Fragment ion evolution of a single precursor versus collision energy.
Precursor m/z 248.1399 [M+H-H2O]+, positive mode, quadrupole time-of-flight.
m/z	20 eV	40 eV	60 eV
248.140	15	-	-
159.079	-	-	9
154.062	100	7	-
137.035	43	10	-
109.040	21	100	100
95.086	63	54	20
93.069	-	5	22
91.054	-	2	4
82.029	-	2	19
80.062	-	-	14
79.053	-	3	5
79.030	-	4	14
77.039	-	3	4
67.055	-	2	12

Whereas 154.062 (C6H8N3O2+) is the most intense fragment under gentle conditions, 109.040 (C5H5N2O+) prevails under harsh ones.
{"formula": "C13H19N3O3", "smiles": "COc1cncc(C(=O)NCC2(O)CCCCC2)n1"}
